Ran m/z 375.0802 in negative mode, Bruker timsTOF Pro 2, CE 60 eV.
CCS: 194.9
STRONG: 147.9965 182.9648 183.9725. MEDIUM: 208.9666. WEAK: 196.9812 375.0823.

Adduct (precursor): [M-H]-. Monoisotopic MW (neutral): 376.0858. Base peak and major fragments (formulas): 183.9725 C8H4Cl2N-, 182.9648 C8H3Cl2N-, 147.9965 C8H3ClN-. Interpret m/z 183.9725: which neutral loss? C10H13N3O. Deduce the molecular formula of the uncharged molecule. C18H18Cl2N4O. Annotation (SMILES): c1cc2[nH]c(C(=O)N3CCCC3c3cn(C)nc3C)c(Cl)c2cc1Cl. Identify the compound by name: 3,5-dichloro-2-[2-(1,3-dimethyl-1H-pyrazol-4-yl)pyrrolidine-1-carbonyl]-1H-indole.
